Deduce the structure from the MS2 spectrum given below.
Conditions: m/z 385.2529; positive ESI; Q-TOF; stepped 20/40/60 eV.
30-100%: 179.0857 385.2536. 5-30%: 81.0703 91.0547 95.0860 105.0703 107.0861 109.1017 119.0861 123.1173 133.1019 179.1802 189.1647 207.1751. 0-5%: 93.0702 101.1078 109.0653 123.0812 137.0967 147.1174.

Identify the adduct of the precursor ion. [M+H]+
What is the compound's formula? C20H36N2O3S
What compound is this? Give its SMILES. CCC(C)(C)C1CCC2(CC1)CC2C(=O)N1CCCN(S(C)(=O)=O)CC1
